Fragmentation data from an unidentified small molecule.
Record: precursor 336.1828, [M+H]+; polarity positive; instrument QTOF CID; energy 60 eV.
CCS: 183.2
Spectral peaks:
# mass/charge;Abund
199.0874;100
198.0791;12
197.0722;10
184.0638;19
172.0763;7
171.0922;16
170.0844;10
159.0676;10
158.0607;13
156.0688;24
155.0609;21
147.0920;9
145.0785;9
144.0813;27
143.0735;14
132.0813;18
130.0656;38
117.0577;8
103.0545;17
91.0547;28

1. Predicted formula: C19H21N5O
2. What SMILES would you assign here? Cc1cccc(-n2ncc(C(=O)N3CCCC3c3ccn[nH]3)c2C)c1
3. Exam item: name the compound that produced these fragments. 5-methyl-1-(3-methylphenyl)-4-[2-(1H-pyrazol-5-yl)pyrrolidine-1-carbonyl]-1H-pyrazole
